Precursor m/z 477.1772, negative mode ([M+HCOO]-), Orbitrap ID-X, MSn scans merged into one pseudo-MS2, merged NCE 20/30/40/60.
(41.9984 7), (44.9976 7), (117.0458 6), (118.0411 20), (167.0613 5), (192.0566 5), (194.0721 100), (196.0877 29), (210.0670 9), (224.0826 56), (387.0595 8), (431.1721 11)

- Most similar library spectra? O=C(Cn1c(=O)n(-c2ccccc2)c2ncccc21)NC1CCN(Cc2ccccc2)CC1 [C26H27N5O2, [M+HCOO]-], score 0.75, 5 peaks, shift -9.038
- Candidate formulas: C24H24N4O4 (-1.8 ppm), C17H21FN10O3 (+1.8 ppm), C14H25ClF4N8O (+3.2 ppm); 88 CHNOPSFCl formulas within 5 ppm
- Molecular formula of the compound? C24H24N4O4
- Looking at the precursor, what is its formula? C25H25N4O6-
- For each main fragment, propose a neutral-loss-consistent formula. 224.0826 C13H10N3O-, 196.0877 C12H10N3-, 194.0721 C12H8N3-
- Diagnostic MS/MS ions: 41.9984 = cyanate
- Structure, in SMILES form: COc1ccc(C(C)NC(=O)Cn2c(=O)n(-c3ccccc3)c3ncccc32)cc1OC
- Can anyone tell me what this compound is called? N-[1-(3,4-DIMETHOXYPHENYL)ETHYL]-2-{2-OXO-3-PHENYL-1H,2H,3H-IMIDAZO[4,5-B]PYRIDIN-1-YL}ACETAMIDE
